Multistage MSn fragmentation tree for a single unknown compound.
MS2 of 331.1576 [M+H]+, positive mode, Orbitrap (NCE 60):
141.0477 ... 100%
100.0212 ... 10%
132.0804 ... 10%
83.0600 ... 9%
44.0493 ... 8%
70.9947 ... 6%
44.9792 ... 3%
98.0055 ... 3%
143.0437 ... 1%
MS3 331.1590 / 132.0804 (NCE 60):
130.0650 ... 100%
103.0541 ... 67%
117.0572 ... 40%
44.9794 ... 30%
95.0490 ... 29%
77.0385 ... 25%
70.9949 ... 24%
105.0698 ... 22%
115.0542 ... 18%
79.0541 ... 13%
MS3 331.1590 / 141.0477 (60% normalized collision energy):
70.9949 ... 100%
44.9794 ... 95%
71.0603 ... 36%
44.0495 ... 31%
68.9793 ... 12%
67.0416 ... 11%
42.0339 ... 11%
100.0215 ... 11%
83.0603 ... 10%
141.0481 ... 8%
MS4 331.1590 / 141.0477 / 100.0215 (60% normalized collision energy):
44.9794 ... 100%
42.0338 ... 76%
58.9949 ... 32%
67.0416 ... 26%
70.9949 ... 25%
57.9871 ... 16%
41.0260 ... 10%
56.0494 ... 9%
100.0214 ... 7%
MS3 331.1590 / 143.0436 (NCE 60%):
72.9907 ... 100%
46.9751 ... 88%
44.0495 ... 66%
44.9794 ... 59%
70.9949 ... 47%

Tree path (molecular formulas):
C17H23N4OS+, minus C8H13N3OS gives C9H10N+
C17H23N4OS+, minus C11H14N2O gives C6H9N2S+, minus C2H3N gives C4H6NS+
formula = C17H22N4OS
smiles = CNC(=O)C1Cc2ccccc2CN1Cc1cnc(N(C)C)s1
